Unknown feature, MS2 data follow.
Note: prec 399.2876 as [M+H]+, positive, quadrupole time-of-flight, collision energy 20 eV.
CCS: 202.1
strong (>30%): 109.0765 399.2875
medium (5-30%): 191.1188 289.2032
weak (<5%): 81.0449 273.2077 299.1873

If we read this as [M+H]+, the neutral should be 399.2876 - 1.0073 = 398.2803 Da.
Formula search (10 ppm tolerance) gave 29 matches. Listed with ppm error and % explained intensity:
C19H35FN6O2 -0.6 ppm, 91%
C20H39N4O2P -1.9 ppm, 91%
C22H34N6O +2.3 ppm, 100%
C21H38N2O5 +5.7 ppm, 92%
C22H39FN2OS +9.1 ppm, 100%
Candidate C22H34N6O preferred (+2.3 ppm, RDBE 9); candidates such as C22H39FN2OS achieve the same coverage only with more heteroatom kinds.
Fragments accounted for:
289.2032 C16H25N4O+, loss of C6H10N2
273.2077 C16H25N4+, loss of C6H10N2O
191.1188 C11H15N2O+, loss of C11H20N4
109.0765 C6H9N2+, loss of C16H26N4O
81.0449 C4H5N2+, loss of C18H30N4O
Taken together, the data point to CCn1cc(CN2CCCN(C(=O)c3cnn(CC(C)C)c3C3CC3)CC2)cn1 (C22H34N6O).
Remember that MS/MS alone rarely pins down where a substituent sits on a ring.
